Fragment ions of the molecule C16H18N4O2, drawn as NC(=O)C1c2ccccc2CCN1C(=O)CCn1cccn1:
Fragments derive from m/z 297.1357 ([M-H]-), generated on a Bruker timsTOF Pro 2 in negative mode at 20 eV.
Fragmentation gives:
below 5%:
225.1142; 297.1366; 158.0622
5-30%:
186.0914; 235.0998; 67.0303; 229.1004
above 30% of base peak:
254.1300
